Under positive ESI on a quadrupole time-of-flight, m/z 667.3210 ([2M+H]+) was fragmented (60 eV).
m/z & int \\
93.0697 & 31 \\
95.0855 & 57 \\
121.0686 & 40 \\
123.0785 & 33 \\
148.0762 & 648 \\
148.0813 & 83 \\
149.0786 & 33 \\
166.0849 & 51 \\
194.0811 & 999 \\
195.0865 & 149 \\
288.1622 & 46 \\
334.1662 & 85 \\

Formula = C18H23NO5
Precursor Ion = C36H47N2O10+
Smiles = C1COCCC1CCC(=O)N1CCOc2ccccc2C1C(=O)O
Name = 4-[3-(oxan-4-yl)propanoyl]-2,3,4,5-tetrahydro-1,4-benzoxazepine-5-carboxylic acid
